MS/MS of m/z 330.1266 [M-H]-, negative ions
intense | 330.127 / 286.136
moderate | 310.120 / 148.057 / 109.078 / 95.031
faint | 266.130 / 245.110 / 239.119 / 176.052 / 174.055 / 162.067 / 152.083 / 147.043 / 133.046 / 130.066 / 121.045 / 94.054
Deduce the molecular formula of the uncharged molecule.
C17H18FN3O3
Fragmentation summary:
310.120 C17H16N3O3-, 286.136 C16H17FN3O-, 162.067 C8H8N3O-, 148.057 C9H7FN-, 130.066 C9H8N-, 121.045 C8H6F-, 109.078 C6H9N2-, 95.031 C6H4F-
Neutral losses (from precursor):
FH (hydrogen fluoride) to 310.120; CO2 (carbon dioxide) to 286.136
Canonical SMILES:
Cc1nn(C)c(C)c1C(=O)N1CCc2c(F)ccc(C(=O)O)c2C1
Putative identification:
5-fluoro-2-(1,3,5-trimethyl-1H-pyrazole-4-carbonyl)-1,2,3,4-tetrahydroisoquinoline-8-carboxylic acid
MS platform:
Bruker timsTOF Pro 2
Which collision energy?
stepped 20/40/60 eV
CCS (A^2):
176.2
